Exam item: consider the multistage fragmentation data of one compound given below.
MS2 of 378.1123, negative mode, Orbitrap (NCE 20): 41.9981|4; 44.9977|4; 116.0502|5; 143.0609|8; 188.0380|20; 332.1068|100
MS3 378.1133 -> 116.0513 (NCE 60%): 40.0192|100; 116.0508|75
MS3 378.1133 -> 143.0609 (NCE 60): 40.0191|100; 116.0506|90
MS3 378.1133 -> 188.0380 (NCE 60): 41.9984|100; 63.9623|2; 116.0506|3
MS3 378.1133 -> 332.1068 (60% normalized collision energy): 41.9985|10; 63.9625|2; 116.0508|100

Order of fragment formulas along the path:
C17H20N3O5S- -(C8H13NO5S)-> C9H7N2-
C17H20N3O5S- -(C10H10N2O2)-> C7H10NO3S-
C17H20N3O5S- -(CH2O2)-> C16H18N3O3S-
adduct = [M+HCOO]-
formula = C16H19N3O3S
smiles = O=C(NCC1CCCS(=O)(=O)C1)c1ccnn1-c1ccccc1
